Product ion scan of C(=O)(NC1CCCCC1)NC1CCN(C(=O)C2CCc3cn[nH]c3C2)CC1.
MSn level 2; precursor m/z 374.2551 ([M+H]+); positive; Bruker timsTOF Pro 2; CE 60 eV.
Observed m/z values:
abundant (30-100%) at m/z 121.0765.
less abundant (5-30%) at m/z 149.0716 / 94.0658 / 84.0812.
low abundance (0-5%) at m/z 127.0873 / 101.1078 / 80.0498 / 77.0391.
Collision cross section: 194.2
